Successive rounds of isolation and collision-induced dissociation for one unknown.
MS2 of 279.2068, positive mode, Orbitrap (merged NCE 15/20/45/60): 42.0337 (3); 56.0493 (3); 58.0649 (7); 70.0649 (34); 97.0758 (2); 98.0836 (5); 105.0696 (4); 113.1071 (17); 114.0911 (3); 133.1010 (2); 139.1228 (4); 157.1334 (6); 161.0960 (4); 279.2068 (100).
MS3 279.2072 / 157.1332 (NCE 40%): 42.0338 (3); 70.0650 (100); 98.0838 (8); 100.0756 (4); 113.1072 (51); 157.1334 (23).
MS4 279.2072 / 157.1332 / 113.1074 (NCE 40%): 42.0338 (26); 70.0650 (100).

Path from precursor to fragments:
C16H27N2O2+, minus C8H10O gives C8H17N2O+, minus C2H4O gives C6H13N2+
- What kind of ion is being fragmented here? [M+H]+
- Which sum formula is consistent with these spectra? C16H26N2O2
- Annotation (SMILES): Cc1cccc(OCC(O)CN2CCN(C)CC2)c1C
